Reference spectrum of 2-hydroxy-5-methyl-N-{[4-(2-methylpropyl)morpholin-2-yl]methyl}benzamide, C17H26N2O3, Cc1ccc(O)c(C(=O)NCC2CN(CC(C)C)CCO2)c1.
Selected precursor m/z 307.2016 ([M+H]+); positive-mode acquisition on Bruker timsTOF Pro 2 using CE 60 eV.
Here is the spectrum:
70.0656 (0.02)
74.0601 (0.05)
77.0386 (0.90)
79.0544 (0.31)
88.0756 (0.07)
100.0761 (0.08)
107.0496 (0.84)
114.0914 (0.02)
130.1227 (0.05)
135.0446 (1.00)
156.1390 (0.10)
CCS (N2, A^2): 181.2
